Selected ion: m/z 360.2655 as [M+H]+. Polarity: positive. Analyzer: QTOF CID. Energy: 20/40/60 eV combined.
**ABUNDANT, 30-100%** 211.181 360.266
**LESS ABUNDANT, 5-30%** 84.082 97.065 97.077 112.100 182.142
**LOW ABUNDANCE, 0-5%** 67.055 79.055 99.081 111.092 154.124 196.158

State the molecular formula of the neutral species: C21H33N3O2
Translate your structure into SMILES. CCc1ccccc1NC(=O)C(C)N1CCN(CC2CCOCC2)CC1
